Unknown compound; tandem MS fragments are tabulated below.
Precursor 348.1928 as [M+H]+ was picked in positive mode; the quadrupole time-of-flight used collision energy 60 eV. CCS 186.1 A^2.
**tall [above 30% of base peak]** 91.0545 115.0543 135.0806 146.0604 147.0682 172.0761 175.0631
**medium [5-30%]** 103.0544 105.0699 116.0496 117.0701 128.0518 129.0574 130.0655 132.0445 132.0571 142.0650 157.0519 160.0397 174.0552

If [M+H]+ is correct, the neutral compound is 348.1928 - 1.0073 = 347.1855 Da.
Of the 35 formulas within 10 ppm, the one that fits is C18H25N3O4 (+2.9 ppm, RDBE 8).
Proposed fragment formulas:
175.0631 C10H9NO2+, loss of C8H17N2O2
172.0761 C11H10NO+, loss of C7H16N2O3
147.0682 C9H9NO+, loss of C9H17N2O3
146.0604 C9H8NO+, loss of C9H18N2O3
135.0806 C9H11O+, loss of C9H15N3O3
132.0445 C8H6NO+, loss of C10H20N2O3
115.0543 C9H7+, loss of C9H19N3O4
105.0699 C8H9+, loss of C10H17N3O4
91.0545 C7H7+, loss of C11H19N3O4; benzyl/tropylium
Cleavage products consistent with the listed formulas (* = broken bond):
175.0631 *Oc1ccc2c(c1)CN(C(*)=O)CC2
147.0682 *Oc1ccc2c(c1)CN(*)CC2
146.0604 *Oc1ccc2c(c1)CN(*)CC2
Assigned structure COC(=O)N1CCC(NC(=O)N2CCc3ccc(OC)cc3C2)CC1; molecular formula C18H25N3O4.
